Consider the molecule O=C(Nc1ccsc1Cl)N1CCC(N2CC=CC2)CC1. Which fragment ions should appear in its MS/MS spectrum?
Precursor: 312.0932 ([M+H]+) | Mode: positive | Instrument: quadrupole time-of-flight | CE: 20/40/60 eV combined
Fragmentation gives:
mz 84.082 intens 42
mz 108.081 intens 37
mz 110.061 intens 15
mz 112.076 intens 31
mz 179.119 intens 100
mz 243.036 intens 18
mz 312.094 intens 84
